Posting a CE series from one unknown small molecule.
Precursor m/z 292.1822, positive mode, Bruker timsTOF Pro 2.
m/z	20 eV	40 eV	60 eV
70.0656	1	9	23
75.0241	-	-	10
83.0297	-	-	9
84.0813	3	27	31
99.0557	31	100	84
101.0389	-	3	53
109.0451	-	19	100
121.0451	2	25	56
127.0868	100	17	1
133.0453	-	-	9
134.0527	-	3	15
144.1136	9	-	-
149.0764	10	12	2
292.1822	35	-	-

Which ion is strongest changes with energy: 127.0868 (C6H11N2O+) at the low end, 109.0451 (C7H6F+) at the high end.
{"adduct": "[M+H]+", "fragments": "149.0764 C10H10F+; 134.0527 C9H7F+; 127.0868 C6H11N2O+; 121.0451 C8H6F+; 109.0451 C7H6F+; 101.0389 C8H5+; 99.0557 C4H7N2O+; 84.0813 C5H10N+", "formula": "C16H22FN3O", "smiles": "C1CC1(CNC(=O)N1CCC(NC)C1)c1ccc(F)cc1"}
